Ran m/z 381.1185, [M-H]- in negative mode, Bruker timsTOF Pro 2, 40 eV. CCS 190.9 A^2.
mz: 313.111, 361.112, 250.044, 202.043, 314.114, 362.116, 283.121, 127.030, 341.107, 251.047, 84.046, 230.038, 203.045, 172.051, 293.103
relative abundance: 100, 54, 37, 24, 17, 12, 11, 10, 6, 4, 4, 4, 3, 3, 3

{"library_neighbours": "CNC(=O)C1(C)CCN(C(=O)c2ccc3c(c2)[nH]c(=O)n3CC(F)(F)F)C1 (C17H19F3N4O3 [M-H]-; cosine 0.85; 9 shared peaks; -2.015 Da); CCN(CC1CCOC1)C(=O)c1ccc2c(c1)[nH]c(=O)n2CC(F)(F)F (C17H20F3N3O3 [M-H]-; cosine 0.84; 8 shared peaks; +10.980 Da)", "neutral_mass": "382.1253", "candidate_formulas": "C9H19ClF4N8O2 (+0.6 ppm), C17H17F3N4O3 (+1.3 ppm), C16H23N4O3PS (+7.7 ppm); 135 CHNOPSFCl formulas within 10 ppm", "formula": "C17H17F3N4O3", "precursor_ion": "C17H16F3N4O3-", "smiles": "O=C(c1ccc2[nH]c(=O)n(CC(F)(F)F)c2c1)N1CC(N2CCCC2=O)C1"}
